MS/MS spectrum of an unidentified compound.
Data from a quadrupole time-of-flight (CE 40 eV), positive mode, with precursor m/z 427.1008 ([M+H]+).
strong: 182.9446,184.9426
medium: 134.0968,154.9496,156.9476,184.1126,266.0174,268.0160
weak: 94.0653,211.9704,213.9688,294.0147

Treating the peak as [M+H]+ leaves a neutral of 427.1008 - 1.0073 = 426.0935 Da.
Elemental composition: C22H23BrN2O2, -1.8 ppm, RDBE 12.
My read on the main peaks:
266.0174 C12H13BrNO+, loss of C10H11NO
184.1126 C13H14N+, loss of C9H10BrNO2
182.9446 C7H4BrO+, loss of C15H20N2O
154.9496 C6H4Br+, loss of C16H20N2O2
134.0968 C9H12N+, loss of C13H12BrNO2
Taken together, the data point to O=C(Nc1ccc2c(c1)CCC2)C1CCN(C(=O)c2ccc(Br)cc2)CC1 (C22H23BrN2O2).
